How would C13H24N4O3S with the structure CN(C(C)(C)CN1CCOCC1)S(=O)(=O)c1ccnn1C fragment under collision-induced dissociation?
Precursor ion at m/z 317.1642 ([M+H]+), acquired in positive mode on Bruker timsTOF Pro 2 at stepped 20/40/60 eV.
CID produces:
S [>30%]: 142.1230 [C8H16NO+] | M [5-30%]: 86.0605 [C4H8NO+]; 112.0760 [C6H10NO+]; 317.1645 [C13H25N4O3S+] | W [<5%]: 127.0995
Collision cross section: 167.2
